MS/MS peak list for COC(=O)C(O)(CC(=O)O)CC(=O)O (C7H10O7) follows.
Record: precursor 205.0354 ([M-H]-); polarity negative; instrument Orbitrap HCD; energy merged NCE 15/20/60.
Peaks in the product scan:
41.0029 10 C2HO-
57.0342 3 C3H5O-
67.0186 8 C4H3O-
87.0084 35 C3H3O3-
111.0084 100 C5H3O3-
143.0347 22 C6H7O4-
173.0086 7 C6H5O6-
205.0346 28 C7H9O7-
